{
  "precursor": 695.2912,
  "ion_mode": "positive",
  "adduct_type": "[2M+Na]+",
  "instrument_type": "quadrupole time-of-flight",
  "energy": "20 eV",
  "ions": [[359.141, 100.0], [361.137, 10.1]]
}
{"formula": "C17H24N2O3S", "precursor_ion": "C34H48N4NaO6S2+"}
